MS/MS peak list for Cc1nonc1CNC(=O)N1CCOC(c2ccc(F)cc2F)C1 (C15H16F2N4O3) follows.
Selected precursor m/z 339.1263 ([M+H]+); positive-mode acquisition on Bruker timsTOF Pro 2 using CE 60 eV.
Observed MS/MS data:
127.0359	100
109.0449	34
101.0394	26
155.0544	22
136.0564	21
121.0453	15
133.0452	14
164.0449	14
